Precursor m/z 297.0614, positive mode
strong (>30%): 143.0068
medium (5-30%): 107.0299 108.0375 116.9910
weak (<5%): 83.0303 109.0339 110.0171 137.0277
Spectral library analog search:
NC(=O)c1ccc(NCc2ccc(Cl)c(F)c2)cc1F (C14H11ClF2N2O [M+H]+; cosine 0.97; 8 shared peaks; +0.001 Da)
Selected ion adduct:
[M+H]+
Candidate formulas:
C14H8N4O4 (-1.5 ppm), C14H11ClF2N2O (+4.5 ppm), C8H14Cl2N6O2 (-4.7 ppm), C9H17ClF3O3P (-5.0 ppm); 56 CHNOPSFCl formulas within 10 ppm
Q: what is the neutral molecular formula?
C14H11ClF2N2O
Annotated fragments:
108.0375 C7H5F+
What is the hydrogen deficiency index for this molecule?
9
Notes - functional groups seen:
amide, aniline nitrogen, benzene ring, aryl fluoride, aryl chloride
SMILES:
NC(=O)c1ccc(NCc2ccc(F)c(Cl)c2)cc1F
Instrument:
Bruker timsTOF Pro 2
Which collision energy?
60 eV
